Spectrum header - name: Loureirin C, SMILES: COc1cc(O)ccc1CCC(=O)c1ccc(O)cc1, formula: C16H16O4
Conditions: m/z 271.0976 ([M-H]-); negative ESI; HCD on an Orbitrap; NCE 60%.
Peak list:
[41.003,28] [C2HO-]
[92.026,8] [C6H4O-]
[93.034,73] [C6H5O-]
[108.021,5] [C6H4O2-]
[120.021,3] [C7H4O2-]
[135.044,100] [C8H7O2-]
